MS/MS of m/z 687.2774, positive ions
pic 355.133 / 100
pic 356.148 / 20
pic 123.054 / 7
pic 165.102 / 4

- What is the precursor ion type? [2M+Na]+
- Molecular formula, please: C17H18F2N4O
- Name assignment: N-[(3,4-difluorophenyl)methyl]-N-methyl-6-(pyrrolidin-1-yl)pyridazine-3-carboxamide
- Structure, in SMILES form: c1(C(=O)N(C)Cc2ccc(F)c(F)c2)ccc(N2CCCC2)nn1
- Instrument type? Bruker timsTOF Pro 2
- Which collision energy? 60 eV
- Collision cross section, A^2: 253.8
